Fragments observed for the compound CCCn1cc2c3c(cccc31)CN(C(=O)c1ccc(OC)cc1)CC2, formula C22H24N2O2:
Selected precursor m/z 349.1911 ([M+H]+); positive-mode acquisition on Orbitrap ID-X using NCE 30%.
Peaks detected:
120.0805 (28)
132.0806 (42)
135.0438 (100)
157.0648 (20)
176.1184 (2)
185.0599 (3)
186.1276 (3)
198.1273 (3)
304.1341 (20)
349.1915 (5)
